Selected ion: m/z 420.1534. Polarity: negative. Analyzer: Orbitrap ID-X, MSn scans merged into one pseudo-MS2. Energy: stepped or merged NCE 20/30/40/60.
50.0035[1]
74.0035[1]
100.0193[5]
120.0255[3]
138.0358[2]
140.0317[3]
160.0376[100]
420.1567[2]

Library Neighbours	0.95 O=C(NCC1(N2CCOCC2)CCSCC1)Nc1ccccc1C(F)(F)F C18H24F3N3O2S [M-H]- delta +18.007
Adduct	[M-H]-
Formula	C21H22F3N3O3
Fragments	160.0376 C7H5F3N-, 120.0255 C7H3FN-, 100.0193 C7H2N-
Smiles	N(C(=O)NCC1CC(=O)N(c2ccc(OCC)cc2)C1)c1ccc(C(F)(F)F)cc1
